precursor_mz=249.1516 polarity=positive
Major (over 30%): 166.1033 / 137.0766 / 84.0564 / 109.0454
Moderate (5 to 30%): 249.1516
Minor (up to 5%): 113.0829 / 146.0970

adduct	[M+H]+
formula	C13H17FN4
smiles	CC(Cc1ccccc1F)NCc1ncnn1C
instrument	Bruker timsTOF Pro 2
collision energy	20 eV
ccs	153.6
